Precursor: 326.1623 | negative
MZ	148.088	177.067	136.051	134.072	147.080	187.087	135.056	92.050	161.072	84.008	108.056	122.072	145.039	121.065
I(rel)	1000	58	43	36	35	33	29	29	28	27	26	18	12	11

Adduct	[M-H]-
Neutral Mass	327.1695
Formula	C17H21N5O2
Smiles	Cc1ccncc1C(=O)NCC1CCC(c2nc(C3CC3)n[nH]2)O1
Instrument	Bruker timsTOF Pro 2
Collision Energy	40 eV
Ccs	178.7
